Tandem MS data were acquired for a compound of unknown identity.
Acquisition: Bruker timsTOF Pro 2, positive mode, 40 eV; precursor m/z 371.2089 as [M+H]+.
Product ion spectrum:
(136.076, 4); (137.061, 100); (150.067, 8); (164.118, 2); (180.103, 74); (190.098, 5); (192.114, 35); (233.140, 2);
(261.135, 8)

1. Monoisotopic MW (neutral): 370.2005
2. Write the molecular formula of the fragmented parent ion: C20H27N4O3+
3. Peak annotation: 261.135 C13H17N4O2+, 192.114 C10H14N3O+, 190.098 C10H12N3O+, 180.103 C10H14NO2+, 150.067 C7H8N3O+, 137.061 C8H9O2+, 136.076 C8H10NO+
4. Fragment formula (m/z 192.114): C10H14N3O+
5. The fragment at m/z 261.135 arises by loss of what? C7H10O
6. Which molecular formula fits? C20H26N4O3
7. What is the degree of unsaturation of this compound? 10
8. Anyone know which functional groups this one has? amide, aniline nitrogen, morpholine, pyrrolidine, furan, pyrimidine
9. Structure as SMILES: CCc1oc(C(=O)N2CCOC(c3ccnc(N4CCCC4)n3)C2)cc1C
10. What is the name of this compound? 4-(5-ethyl-4-methylfuran-2-carbonyl)-2-[2-(pyrrolidin-1-yl)pyrimidin-4-yl]morpholine
